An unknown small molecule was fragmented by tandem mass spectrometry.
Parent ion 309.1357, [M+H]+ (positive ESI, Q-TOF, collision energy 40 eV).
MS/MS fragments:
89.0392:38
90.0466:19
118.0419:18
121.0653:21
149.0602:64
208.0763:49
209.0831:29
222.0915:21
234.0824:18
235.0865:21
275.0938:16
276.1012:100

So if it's [M+H]+, the molecule itself is 309.1357 - 1.0073 = 308.1284 Da.
Filtering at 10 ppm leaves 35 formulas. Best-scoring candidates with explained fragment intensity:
C8H18FN8O2P +3.2 ppm, 95%
C17H16N4O2 +3.6 ppm, 96%
C10H13FN10O +8.6 ppm, 92%
Tied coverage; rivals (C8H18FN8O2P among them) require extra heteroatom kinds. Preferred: C17H16N4O2, +3.6 ppm, RDBE 12.
Fragments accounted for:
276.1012 C16H12N4O+, loss of CH5O
208.0763 C14H10NO+, loss of C3H7N3O
149.0602 C9H9O2+, loss of C8H8N4
121.0653 C8H9O+, loss of C9H8N4O
89.0392 C7H5+, loss of C10H12N4O2
Verdict: 3-(methoxymethyl)-N-[3-(4H-1,2,4-triazol-3-yl)phenyl]benzamide, formula C17H16N4O2, SMILES COCc1cccc(C(=O)Nc2cccc(-c3nnc[nH]3)c2)c1.
